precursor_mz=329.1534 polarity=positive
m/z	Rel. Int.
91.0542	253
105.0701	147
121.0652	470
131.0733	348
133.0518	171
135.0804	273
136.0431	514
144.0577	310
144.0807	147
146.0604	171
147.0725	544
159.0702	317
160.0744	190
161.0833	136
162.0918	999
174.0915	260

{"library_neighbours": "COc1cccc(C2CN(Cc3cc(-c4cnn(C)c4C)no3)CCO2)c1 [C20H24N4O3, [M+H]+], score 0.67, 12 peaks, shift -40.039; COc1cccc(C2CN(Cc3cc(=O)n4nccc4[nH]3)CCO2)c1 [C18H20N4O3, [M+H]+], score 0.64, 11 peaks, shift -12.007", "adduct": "[M+H]+", "neutral_mass": "328.1457", "formula": "C15H24N2O4S", "precursor_ion": "C15H25N2O4S+", "fragments": "162.0918 C10H12NO+; 144.0577 C10H8O+; 136.0431 C4H10NO2S+; 131.0733 C9H9N+; 121.0652 C8H9O+", "diagnostic_ions": "91.0542 = benzyl/tropylium", "name": "N,N-diethyl-2-(3-methoxyphenyl)morpholine-4-sulfonamide", "smiles": "c1ccc(C2CN(S(=O)(=O)N(CC)CC)CCO2)cc1OC", "instrument": "Bruker timsTOF Pro 2", "collision_energy": "40 eV", "ccs": "163.7"}
